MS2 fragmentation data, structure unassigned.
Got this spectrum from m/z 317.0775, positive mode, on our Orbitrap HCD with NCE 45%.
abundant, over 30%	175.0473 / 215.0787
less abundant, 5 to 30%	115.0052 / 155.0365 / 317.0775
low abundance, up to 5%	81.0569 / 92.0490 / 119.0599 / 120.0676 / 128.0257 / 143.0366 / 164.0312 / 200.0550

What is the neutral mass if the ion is [M+H]+? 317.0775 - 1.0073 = 316.0702 Da.
Of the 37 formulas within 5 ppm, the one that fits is C13H12ClF3N4 (-0.1 ppm, RDBE 8).
Product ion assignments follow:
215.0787 C10H10F3N2+, loss of C3H3ClN2
175.0473 C7H6F3N2+, loss of C6H7ClN2
155.0365 C7H8ClN2+, loss of C6H5F3N2
115.0052 C4H4ClN2+, loss of C9H9F3N2
Substructure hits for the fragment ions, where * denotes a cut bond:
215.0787 *CC1CN(c2ccc(C(F)(F)F)cn2)C1
155.0365 *CC(C*)Cn1cc(Cl)cn1
115.0052 *Cn1cc(Cl)cn1
Final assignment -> 2-{3-[(4-chloro-1H-pyrazol-1-yl)methyl]azetidin-1-yl}-5-(trifluoromethyl)pyridine, C13H12ClF3N4, FC(F)(F)c1ccc(N2CC(Cn3cc(Cl)cn3)C2)nc1
